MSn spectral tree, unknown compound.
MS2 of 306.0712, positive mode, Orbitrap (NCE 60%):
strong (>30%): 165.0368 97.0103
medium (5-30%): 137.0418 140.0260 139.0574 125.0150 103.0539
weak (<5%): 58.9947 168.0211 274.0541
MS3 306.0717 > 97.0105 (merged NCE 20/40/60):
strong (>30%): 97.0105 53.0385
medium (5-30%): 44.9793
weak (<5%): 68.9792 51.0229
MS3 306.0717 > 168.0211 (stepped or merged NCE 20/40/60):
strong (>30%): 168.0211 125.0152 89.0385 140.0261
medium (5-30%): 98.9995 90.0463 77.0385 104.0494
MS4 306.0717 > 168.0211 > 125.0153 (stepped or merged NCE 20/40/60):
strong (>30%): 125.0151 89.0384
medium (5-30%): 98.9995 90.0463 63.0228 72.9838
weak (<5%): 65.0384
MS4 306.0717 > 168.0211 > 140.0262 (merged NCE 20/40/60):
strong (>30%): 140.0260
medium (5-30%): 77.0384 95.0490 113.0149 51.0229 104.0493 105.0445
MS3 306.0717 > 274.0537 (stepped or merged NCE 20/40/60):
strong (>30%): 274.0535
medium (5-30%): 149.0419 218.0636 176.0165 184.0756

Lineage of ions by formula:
C16H17ClNOS+ -(C11H12ClNO)-> C5H5S+
C16H17ClNOS+ -(C8H10S)-> C8H7ClNO+ -(CHNO)-> C7H6Cl+
C16H17ClNOS+ -(C8H10S)-> C8H7ClNO+ -(CO)-> C7H7ClN+
Q: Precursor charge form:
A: [M+H]+
Q: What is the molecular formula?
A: C16H16ClNOS
Q: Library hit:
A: N-(5-chloro-2-methylphenyl)-4,5,6,7-tetrahydro-1-benzothiophene-3-carboxamide
Q: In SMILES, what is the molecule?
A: Cc1ccc(Cl)cc1NC(=O)c1csc2c1CCCC2
